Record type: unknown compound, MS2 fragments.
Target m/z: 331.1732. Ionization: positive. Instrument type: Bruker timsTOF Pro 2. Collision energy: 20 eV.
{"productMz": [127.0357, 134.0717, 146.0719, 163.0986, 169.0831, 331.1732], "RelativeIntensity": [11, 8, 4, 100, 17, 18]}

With [M+H]+ as the ion type, we get M = 331.1732 - 1.0073 = 330.1659.
Of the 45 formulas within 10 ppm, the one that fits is C18H20F2N4 (+1.0 ppm, RDBE 10).
Breaking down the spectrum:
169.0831 C10H11F2+, loss of C8H10N4
163.0986 C8H11N4+, loss of C10H10F2
146.0719 C8H8N3+, loss of C10H13F2N
134.0717 C7H8N3+, loss of C11H13F2N
127.0357 C7H5F2+, loss of C11H16N4
Parts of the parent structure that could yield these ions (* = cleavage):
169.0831 *C(c1ccc(F)c(F)c1)C(C)C
163.0986 *NCCc1nnc2ccccn12
146.0719 *CCc1nnc2ccccn12
134.0717 *Cc1nnc2ccccn12
Everything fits [1-(3,4-difluorophenyl)-2-methylpropyl](2-{[1,2,4]triazolo[4,3-a]pyridin-3-yl}ethyl)amine, C18H20F2N4, SMILES CC(C)C(NCCc1nnc2ccccn12)c1ccc(F)c(F)c1.
